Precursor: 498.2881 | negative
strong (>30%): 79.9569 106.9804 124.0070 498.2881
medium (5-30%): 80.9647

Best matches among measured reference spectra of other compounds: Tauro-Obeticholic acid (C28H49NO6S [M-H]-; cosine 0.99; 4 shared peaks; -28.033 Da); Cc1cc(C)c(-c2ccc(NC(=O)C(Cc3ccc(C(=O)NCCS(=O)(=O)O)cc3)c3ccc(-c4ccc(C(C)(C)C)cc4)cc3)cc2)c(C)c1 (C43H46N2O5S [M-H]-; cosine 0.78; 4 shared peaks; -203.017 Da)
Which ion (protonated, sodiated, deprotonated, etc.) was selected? [M-H]-
State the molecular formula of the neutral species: C26H45NO6S
Exercise: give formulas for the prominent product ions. 124.0070 C2H6NO3S-, 106.9804 C2H3O3S-, 80.9647 HO3S-, 79.9569 O3S-
Biosynthetic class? Terpenoids / Steroids / Cholane steroids
Compound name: Taurodeoxycholic acid
SMILES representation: CC(CCC(=O)NCCS(=O)(=O)O)C1CCC2C3CCC4CC(O)CCC4(C)C3CC(O)C12C
Family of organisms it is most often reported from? Hominidae
Instrument: Orbitrap ID-X
Energy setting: NCE 75
